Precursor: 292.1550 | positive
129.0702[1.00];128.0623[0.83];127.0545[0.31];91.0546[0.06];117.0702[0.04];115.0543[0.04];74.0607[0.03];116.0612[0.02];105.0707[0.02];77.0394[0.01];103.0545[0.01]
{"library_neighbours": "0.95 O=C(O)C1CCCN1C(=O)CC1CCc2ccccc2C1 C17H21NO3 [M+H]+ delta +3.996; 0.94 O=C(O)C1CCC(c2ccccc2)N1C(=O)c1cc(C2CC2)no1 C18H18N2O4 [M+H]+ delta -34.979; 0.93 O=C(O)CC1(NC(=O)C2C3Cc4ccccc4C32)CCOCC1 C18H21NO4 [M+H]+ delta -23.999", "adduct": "[M+H]+", "formula": "C16H21NO4", "name": "2-hydroxy-2-methyl-3-[2-(1,2,3,4-tetrahydronaphthalen-2-yl)acetamido]propanoic acid", "smiles": "CC(O)(CNC(=O)CC1CCc2ccccc2C1)C(=O)O", "instrument": "Bruker timsTOF Pro 2", "collision_energy": "60 eV", "ccs": "166.4"}
